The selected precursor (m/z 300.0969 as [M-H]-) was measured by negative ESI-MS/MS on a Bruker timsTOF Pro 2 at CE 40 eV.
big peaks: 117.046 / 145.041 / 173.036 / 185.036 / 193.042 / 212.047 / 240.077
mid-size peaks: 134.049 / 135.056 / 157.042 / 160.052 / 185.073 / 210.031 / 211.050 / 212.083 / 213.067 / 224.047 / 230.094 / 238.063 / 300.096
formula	C13H14F3N3O2
fragments	240.077 C13H10N3O2-, 185.036 C10H5N2O2-, 173.036 C9H5N2O2-, 145.041 C8H5N2O-, 117.046 C7H5N2-
smiles	O=C(c1cc(=O)[nH]c(C2CC2)n1)N1CCCC1C(F)(F)F
